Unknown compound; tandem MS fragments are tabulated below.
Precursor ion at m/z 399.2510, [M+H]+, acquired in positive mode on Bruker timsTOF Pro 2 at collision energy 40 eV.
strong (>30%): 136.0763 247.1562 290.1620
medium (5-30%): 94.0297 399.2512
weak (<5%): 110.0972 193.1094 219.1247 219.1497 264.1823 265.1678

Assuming [M+H]+, subtracting the adduct gives 399.2510 - 1.0073 = 398.2437 Da for the neutral.
Taking C21H30N6O2 from the 53 candidates at 10 ppm (+1.8 ppm error, RDBE 10).
Working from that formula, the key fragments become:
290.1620 C14H20N5O2+, loss of C7H11N
247.1562 C13H19N4O+, loss of C8H12N2O
219.1247 C11H15N4O+, loss of C10H16N2O
136.0763 C8H10NO+, loss of C13H21N5O
94.0297 C5H4NO+, loss of C16H27N5O
Each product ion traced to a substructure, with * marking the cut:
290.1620 *C(=O)NC1CCCN(c2cc(N3CCOCC3)ncn2)C1
247.1562 *C1CCCN(c2cc(N3CCOCC3)ncn2)C1
136.0763 *C(=O)c1cccn1C(C)C
94.0297 *C(=O)c1cccn1*
Answer: C21H30N6O2, CC(C)n1cccc1C(=O)NC1CCCN(c2cc(N3CCOCC3)ncn2)C1
Positional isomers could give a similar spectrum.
